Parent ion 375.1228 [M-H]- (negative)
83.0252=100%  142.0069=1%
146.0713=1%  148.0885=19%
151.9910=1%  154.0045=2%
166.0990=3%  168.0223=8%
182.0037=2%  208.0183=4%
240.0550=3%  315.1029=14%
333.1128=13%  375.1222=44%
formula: C18H21ClN4O3
precursor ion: C18H20ClN4O3-
fragments: 333.1128 C16H18ClN4O2-, 315.1029 C16H16ClN4O-, 168.0223 C8H7ClNO-, 148.0885 C8H10N3-, 83.0252 C3H3N2O-
groups: amide, aniline nitrogen, benzene ring, aryl chloride
smiles: Cc1nc(C2(NC(=O)CN3CCOc4ccc(Cl)cc43)CCCC2)no1
instrument: Bruker timsTOF Pro 2
collision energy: 20/40/60 eV combined
ccs: 187.9
